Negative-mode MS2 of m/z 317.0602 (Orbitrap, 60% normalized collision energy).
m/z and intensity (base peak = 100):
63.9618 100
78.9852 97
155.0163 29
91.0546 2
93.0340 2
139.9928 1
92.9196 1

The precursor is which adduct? [M-H]-
Monoisotopic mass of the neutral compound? 318.0674
Report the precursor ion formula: C15H13N2O4S-
Formula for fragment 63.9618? O2S-
What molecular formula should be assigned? C15H14N2O4S
Ring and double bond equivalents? 10
In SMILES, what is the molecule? Cc1oc(NC(=O)CS(=O)(=O)c2ccccc2)c(C#N)c1C
Which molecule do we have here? N-(3-cyano-4,5-dimethyl-2-furyl)-2-(phenylsulfonyl)acetamide
